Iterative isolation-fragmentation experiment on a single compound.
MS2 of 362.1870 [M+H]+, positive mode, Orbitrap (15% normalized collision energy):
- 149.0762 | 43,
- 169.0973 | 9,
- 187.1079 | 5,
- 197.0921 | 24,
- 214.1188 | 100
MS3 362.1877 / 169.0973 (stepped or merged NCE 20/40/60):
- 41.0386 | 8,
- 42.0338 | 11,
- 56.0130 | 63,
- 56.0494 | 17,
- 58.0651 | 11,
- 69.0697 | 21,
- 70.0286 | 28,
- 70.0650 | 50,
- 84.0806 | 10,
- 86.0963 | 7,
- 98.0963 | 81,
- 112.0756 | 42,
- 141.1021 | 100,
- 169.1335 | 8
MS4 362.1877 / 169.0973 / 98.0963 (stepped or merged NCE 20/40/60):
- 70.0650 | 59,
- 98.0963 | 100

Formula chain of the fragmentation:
C19H25FN3O3+, minus C11H12FNO gives C8H13N2O2+, minus C2HNO2 gives C6H12N+
Question: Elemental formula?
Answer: C19H24FN3O3
Question: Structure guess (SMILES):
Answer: CCC1(CC)NC(=O)N(CC(=O)NC2CCCc3ccc(F)cc32)C1=O
